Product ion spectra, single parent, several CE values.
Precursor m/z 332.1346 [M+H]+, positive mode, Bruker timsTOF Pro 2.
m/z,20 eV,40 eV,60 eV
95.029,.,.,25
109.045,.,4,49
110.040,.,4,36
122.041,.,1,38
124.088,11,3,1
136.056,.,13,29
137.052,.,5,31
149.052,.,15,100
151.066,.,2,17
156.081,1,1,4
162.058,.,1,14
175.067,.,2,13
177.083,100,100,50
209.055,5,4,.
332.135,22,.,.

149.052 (C8H6FN2+) becomes the base peak at high energy, while 177.083 (C10H10FN2+) holds that role at low energy.
FORMULA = C16H18FN5S
SMILES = C=CCn1c(C)nnc1SCc1nc2cc(F)ccc2n1CC
